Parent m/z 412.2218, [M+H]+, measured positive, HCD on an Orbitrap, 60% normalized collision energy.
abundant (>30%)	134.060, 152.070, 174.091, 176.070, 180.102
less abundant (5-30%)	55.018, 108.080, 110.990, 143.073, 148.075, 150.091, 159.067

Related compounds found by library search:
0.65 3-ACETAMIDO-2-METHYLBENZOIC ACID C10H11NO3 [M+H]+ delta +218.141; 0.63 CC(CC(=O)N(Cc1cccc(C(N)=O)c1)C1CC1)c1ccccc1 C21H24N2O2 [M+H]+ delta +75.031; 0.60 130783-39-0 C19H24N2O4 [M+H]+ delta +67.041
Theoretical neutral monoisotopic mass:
411.2158
What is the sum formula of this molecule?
C23H29N3O4
Assign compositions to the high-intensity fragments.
180.102 C10H14NO2+, 176.070 C10H10NO2+, 174.091 C11H12NO+, 159.067 C10H9NO+, 152.070 C8H10NO2+, 150.091 C9H12NO+, 148.075 C9H10NO+, 134.060 C8H8NO+
Give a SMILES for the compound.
CCOC(=O)c1c(C)[nH]c(CCC(=O)NCCc2c[nH]c3ccc(OC)cc23)c1C
Chemical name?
ETHYL 5-(2-{[2-(5-METHOXY-1H-INDOL-3-YL)ETHYL]CARBAMOYL}ETHYL)-2,4-DIMETHYL-1H-PYRROLE-3-CARBOXYLATE
